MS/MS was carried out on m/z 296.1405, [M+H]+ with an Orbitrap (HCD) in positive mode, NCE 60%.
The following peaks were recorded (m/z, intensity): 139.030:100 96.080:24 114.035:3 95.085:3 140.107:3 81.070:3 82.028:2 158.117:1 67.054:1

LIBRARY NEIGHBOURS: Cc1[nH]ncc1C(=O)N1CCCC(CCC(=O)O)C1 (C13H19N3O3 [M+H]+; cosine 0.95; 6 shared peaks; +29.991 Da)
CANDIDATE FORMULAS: C14H18FN3O3 (0.0 ppm), C10H17N9S (+1.6 ppm), C8H19FN7O2P (+3.5 ppm); 12 CHNOPSFCl formulas within 5 ppm
FORMULA: C14H18FN3O3
SMILES: O=C(O)CCC1CCCN(C(=O)Nc2cncc(F)c2)C1
